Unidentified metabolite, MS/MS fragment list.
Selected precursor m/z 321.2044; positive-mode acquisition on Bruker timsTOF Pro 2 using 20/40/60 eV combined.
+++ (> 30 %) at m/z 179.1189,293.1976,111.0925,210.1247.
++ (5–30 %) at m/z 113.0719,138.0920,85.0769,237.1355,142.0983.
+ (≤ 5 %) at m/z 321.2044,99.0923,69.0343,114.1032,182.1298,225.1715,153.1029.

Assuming [M+H]+, subtracting the adduct gives 321.2044 - 1.0073 = 320.1971 Da for the neutral.
10 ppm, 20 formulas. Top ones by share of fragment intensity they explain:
C15H24N6O2 +3.3 ppm, 100%
C15H32N2OS2 +4.7 ppm, 59%
C10H25ClN10 +5.9 ppm, 91%
Checked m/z 113.0719 again - fits C5H9N2O+ under C15H24N6O2, nothing fits under C10H25ClN10.
C15H24N6O2 explains the most fragment signal, so it is taken as the formula (+3.3 ppm, 7 rings plus double bonds).
The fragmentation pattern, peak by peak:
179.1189 C10H15N2O+, loss of C5H10N4O
138.0920 C8H12NO+, loss of C7H13N5O
113.0719 C5H9N2O+, loss of C10H16N4O
111.0925 C6H11N2+, loss of C9H14N4O2
99.0923 C5H11N2+, loss of C10H14N4O2
85.0769 C4H9N2+, loss of C11H16N4O2
69.0343 C4H5O+, loss of C11H20N6O
Result: 2-(5-tert-butyl-1H-1,2,3,4-tetrazol-1-yl)-1-(4-cyclopropanecarbonylpiperazin-1-yl)ethan-1-one | C15H24N6O2 | CC(C)(C)c1nnnn1CC(=O)N1CCN(C(=O)C2CC2)CC1
